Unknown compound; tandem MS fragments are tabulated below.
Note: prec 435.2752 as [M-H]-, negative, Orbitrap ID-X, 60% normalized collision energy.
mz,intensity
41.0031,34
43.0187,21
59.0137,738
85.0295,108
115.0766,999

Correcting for [M-H]-, the parent compound comes out at 435.2752 + 1.0073 = 436.2825 Da.
Even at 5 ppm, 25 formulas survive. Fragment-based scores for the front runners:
C25H40O6 0.0 ppm, 100%
C22H41FO7 -2.6 ppm, 100%
C26H36N4O2 -3.1 ppm, 100%
Fragment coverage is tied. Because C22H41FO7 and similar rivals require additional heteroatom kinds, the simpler C25H40O6 is chosen (0.0 ppm; RDBE 6).
Sub-formulas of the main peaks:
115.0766 C6H11O2-, loss of C19H28O4
85.0295 C4H5O2-, loss of C21H34O4
59.0137 C2H3O2-, loss of C23H36O4; acetate or sugar cross-ring ion
41.0031 C2HO-, loss of C23H38O5
Q: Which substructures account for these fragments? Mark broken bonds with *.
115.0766 *OC(=O)C(C)(C)CC
59.0137 *CC(=O)O
Based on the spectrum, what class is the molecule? Medium-chain hydroxy acids and derivatives
The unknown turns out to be Simvastatin acid; its formula is C25H40O6 and its SMILES is CCC(C)(C)C(=O)OC1CC(C)C=C2C=CC(C)C(CCC(O)CC(O)CC(=O)O)C21.
Stereoisomers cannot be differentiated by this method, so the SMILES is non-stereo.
